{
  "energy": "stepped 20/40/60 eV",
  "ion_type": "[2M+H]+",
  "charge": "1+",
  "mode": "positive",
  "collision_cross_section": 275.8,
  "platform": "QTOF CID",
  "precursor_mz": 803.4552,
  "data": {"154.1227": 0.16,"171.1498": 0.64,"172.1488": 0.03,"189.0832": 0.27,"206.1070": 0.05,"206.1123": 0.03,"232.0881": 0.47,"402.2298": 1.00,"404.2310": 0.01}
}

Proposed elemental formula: C21H28FN5O2. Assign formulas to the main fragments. 402.2298 C21H29FN5O2+, 232.0881 C12H11FN3O+, 206.1070 C11H13FN3+, 171.1498 C9H19N2O+, 154.1227 C9H16NO+. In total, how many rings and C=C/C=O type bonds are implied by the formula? 10. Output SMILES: O=C1CCCCCN1CCCNC(=O)NC(c1cccc(F)c1)c1nccn1C.
